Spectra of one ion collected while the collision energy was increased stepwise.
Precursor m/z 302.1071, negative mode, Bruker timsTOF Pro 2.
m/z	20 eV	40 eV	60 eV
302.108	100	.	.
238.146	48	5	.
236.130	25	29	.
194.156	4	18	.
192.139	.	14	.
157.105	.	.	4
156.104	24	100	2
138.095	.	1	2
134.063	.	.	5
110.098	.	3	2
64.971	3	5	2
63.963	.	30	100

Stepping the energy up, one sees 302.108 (C13H20NO5S-) lose its lead to 63.963 (O2S-).
Question: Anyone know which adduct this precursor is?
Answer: [M-H]-
Question: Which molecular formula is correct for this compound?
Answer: C13H21NO5S
Question: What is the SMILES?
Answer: O=C(O)CCC1CCCCN1C(=O)C1CCS(=O)(=O)C1
Question: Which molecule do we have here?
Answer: 3-[1-(1,1-dioxo-1lambda6-thiolane-3-carbonyl)piperidin-2-yl]propanoic acid
